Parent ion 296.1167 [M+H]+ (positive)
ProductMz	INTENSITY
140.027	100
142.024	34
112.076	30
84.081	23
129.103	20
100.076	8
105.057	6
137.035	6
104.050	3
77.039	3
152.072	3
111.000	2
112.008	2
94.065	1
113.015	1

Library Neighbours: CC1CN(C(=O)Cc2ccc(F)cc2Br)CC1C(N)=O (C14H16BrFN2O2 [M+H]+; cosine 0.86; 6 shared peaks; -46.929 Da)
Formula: C14H18ClN3O2
Fragments: 140.027 C7H7ClN+; 112.076 C6H10NO+; 84.081 C5H10N+
Smiles: NC(=O)C1CCCN(C(=O)CNc2ccc(Cl)cc2)C1
Instrument: Bruker timsTOF Pro 2
Collision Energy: 40 eV
Ccs: 167.8
